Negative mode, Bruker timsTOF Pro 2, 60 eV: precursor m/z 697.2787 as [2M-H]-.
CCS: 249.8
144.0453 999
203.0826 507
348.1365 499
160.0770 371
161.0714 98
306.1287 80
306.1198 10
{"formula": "C20H19N3O3", "fragments": "348.1365 C20H18N3O3-; 203.0826 C11H11N2O2-; 161.0714 C9H9N2O-; 160.0770 C10H10NO-; 144.0453 C9H6NO-", "rdbe": "13", "smiles": "CC(=O)Nc1cccc(C(C)NC(=O)c2cc3ccccc3c(=O)[nH]2)c1"}
